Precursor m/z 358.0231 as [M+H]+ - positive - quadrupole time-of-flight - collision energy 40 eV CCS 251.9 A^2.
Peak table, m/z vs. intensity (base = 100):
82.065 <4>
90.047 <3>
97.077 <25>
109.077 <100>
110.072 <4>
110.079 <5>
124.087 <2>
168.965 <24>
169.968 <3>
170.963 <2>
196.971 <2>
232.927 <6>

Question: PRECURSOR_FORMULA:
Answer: C13H17BrN3O2S+
Question: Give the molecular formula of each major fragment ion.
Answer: 168.965 C7H6Br+, 109.077 C6H9N2+, 97.077 C5H9N2+
Question: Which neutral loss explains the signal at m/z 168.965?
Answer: C6H11N3O2S
Question: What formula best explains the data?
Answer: C13H16BrN3O2S
Question: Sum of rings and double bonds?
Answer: 7
Question: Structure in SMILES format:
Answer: c1nn(C)c(C)c1CNS(=O)(=O)c1cc(C)cc(Br)c1
